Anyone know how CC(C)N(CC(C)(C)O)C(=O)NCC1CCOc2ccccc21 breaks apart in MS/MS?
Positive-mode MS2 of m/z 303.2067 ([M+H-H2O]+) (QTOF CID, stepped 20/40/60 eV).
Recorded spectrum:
70.0659:42[C4H8N+] 72.0810:301[C4H10N+] 91.0550:262[C7H7+] 98.0610:219[C5H8NO+] 107.0500:100[C7H7O+] 114.1285:999[C7H16N+] 119.0866:49[C9H11+] 131.0495:27[C9H7O+] 132.0584:78[C9H8O+] 140.1082:169[C8H14NO+] 147.0808:186[C10H11O+] 190.0864:56[C11H12NO2+] 303.2077:767[C18H27N2O2+]
